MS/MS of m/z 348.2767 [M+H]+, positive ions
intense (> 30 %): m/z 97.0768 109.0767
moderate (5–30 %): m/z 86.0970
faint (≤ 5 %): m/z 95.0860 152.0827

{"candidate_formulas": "C16H34FN5O2 (-0.7 ppm), C17H38N3O2P (-2.1 ppm), C19H33N5O (+2.6 ppm), C18H38ClN3O (-2.6 ppm), C18H37NO5 (+6.5 ppm); 7 CHNOPSFCl formulas within 10 ppm", "formula": "C19H33N5O", "smiles": "Cc1c(CNC(=O)NCC2(N3CCCCC3)CCCCC2)cnn1C", "instrument": "Bruker timsTOF Pro 2", "collision_energy": "60 eV", "ccs": "184.3"}
